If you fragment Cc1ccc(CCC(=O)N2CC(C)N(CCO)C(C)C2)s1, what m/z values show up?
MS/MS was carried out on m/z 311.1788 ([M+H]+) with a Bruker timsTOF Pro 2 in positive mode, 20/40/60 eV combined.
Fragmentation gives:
mass,Relative intensity
77.0387,5.6
102.0916,12.4
111.0266,100.0
159.1496,12.1
250.1268,23.1
254.1213,20.1
311.1792,73.9
Collision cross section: 168.5
